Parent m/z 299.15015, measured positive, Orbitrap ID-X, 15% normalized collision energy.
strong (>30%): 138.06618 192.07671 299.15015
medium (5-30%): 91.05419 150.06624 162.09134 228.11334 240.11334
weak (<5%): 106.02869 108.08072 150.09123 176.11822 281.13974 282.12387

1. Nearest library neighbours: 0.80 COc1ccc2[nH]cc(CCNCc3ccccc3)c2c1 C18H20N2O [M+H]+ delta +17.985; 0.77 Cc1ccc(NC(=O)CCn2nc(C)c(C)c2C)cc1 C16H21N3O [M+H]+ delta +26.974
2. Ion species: [M+H]+
3. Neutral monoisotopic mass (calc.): 298.1430
4. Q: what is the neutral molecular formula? C16H18N4O2
5. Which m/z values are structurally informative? 91.05419 = benzyl/tropylium
6. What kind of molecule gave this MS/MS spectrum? Organoheterocyclic compounds > Pyridines and derivatives > Pyridinecarboxylic acids and derivatives
7. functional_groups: amide; benzene ring; pyridine
8. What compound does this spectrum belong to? Nialamide
9. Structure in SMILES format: O=C(CCNNC(=O)c1ccncc1)NCc1ccccc1
